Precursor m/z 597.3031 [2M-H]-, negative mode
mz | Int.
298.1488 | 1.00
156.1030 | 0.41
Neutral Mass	299.1555
Formula	C15H25NO3S
Groups	carboxylic acid; amide; thioether; piperidine
Name	3-{1-[2-(thian-4-yl)acetyl]piperidin-2-yl}propanoic acid
Smiles	O=C(O)CCC1CCCCN1C(=O)CC1CCSCC1
Instrument	Bruker timsTOF Pro 2
Collision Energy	stepped 20/40/60 eV
Ccs	243.6
